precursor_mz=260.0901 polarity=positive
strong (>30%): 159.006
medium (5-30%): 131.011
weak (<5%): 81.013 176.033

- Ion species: [M+H]+
- Monoisotopic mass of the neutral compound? 259.0820
- Formula: C12H12F3NO2
- Note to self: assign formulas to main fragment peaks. 176.033 C7H5F3NO+, 159.006 C7H2F3O+, 131.011 C6H2F3+
- Rings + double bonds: 6
- Enter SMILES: CC1OCCC1NC(=O)c1c(F)ccc(F)c1F
- Instrument: Bruker timsTOF Pro 2
- Energy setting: 40 eV
- CCS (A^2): 146.9
